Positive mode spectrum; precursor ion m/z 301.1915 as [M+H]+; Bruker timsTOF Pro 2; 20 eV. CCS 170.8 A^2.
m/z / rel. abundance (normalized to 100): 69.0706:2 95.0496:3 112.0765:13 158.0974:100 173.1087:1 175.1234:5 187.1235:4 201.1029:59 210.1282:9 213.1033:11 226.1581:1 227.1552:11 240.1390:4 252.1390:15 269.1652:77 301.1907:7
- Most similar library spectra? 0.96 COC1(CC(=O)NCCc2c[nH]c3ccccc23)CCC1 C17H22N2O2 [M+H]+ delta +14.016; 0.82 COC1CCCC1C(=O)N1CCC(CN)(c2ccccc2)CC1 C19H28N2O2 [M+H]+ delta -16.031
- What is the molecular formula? C18H24N2O2
- Translate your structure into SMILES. COC1(CC(=O)NCCc2c[nH]c3c(C)cccc23)CCC1
- Identify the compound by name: 2-(1-methoxycyclobutyl)-N-[2-(7-methyl-1H-indol-3-yl)ethyl]acetamide
